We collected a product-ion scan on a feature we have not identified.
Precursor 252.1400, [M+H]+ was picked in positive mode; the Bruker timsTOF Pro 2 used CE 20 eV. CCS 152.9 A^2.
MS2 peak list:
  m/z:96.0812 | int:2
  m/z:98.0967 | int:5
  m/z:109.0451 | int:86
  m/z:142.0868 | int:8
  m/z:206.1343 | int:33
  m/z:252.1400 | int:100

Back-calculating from [M+H]+, 252.1400 - 1.0073 yields a neutral mass of 251.1327 Da.
Only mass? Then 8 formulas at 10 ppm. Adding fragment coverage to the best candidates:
C7H18FN7S -0.5 ppm, 11%
C14H18FNO2 +2.3 ppm, 100%
C11H19F2NO3 -2.3 ppm, 11%
C17H17NO +6.8 ppm, 5%
C9H21N3O3S +9.4 ppm, 11%
m/z 206.1343 -> C13H17FN+ (from C14H18FNO2); no match within C7H18FN7S.
In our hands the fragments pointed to C14H18FNO2: +2.3 ppm, RDBE 6.
What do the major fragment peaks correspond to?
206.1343 C13H17FN+, loss of formic acid (or H2O + CO) (CH2O2)
142.0868 C7H12NO2+, loss of C7H7F
109.0451 C7H6F+, loss of C7H13NO2; fluorobenzyl
98.0967 C6H12N+, loss of C8H7FO2
Give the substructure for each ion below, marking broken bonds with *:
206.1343 *C1CC(C)CCN1Cc1ccccc1F
142.0868 *N1CCC(C)CC1C(=O)O
109.0451 *Cc1ccccc1F
98.0967 *C1CC(C)CCN1*
Verdict: CC1CCN(Cc2ccccc2F)C(C(=O)O)C1 (formula C14H18FNO2).
